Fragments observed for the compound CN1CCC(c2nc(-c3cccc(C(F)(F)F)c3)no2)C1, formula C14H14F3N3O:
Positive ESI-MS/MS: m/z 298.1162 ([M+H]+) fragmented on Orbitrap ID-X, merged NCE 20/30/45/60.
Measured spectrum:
298.1164, 1.00 (C14H15F3N3O+)
213.0278, 0.03 (C9H4F3N2O+)
145.0266, 0.04 (C7H4F3+)
112.0754, 0.55
94.0651, 0.06
84.0806, 0.82 (C5H10N+)
82.0651, 0.23 (C5H8N+)
69.0334, 0.28
55.0542, 0.12 (C4H7+)
44.0495, 0.10 (C2H6N+)
42.0339, 0.11 (C2H4N+)
